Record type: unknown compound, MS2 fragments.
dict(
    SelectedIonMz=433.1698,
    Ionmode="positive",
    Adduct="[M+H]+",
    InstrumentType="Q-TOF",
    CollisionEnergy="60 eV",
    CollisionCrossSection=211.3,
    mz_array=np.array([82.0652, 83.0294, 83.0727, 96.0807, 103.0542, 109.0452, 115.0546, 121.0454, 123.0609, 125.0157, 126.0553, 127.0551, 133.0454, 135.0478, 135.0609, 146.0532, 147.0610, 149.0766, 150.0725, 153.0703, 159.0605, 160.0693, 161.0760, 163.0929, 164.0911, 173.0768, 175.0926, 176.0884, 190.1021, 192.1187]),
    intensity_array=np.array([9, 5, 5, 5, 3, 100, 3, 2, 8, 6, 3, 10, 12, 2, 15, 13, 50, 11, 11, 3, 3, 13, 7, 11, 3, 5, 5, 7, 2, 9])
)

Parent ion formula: C23H27ClFN2O3+
Empirical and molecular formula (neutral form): C23H26ClFN2O3
Report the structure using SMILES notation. O=C(NC1CCOC1c1ccc(Cl)cc1)N1CCC(O)(Cc2ccc(F)cc2)CC1
